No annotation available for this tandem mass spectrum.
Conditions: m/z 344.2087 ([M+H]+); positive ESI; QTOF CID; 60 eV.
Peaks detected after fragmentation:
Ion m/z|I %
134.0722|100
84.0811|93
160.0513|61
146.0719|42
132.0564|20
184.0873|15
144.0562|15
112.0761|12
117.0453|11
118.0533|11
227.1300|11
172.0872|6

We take [M+H]+, so the intact neutral weighs 344.2087 - 1.0073 = 343.2014 Da.
Even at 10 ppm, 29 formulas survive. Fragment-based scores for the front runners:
C18H25N5O2 +1.7 ppm, 100%
C13H26ClN9 +4.2 ppm, 67%
C13H23F2N9 -8.8 ppm, 75%
C16H24F3N5 +8.9 ppm, 85%
C23H25N3 -10.0 ppm, 79%
On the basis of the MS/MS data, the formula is C18H25N5O2 (+1.7 ppm; 9 rings and double bonds).
Here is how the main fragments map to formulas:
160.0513 C8H6N3O+, loss of C10H20N2O
146.0719 C8H8N3+, loss of C10H18N2O2
134.0722 C7H8N3+, loss of C11H18N2O2
132.0564 C7H6N3+, loss of C11H20N2O2
84.0811 C5H10N+, loss of C13H16N4O2; tetrahydropyridinium (piperidine type)
Our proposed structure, CC(C)CNC(=O)N1CCCC(C(=O)Nc2cccc3[nH]cnc23)C1, matches the formula C18H25N5O2.
